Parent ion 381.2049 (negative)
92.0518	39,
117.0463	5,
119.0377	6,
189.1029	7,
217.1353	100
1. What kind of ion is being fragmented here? [M-H]-
2. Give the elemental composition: C20H26N6O2
3. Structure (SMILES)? O=C(Nc1ccc(C(=O)N2CCCCCC2)cc1)NC1CCCn2ncnc21
4. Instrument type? Bruker timsTOF Pro 2
5. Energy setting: 60 eV
6. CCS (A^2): 208.3
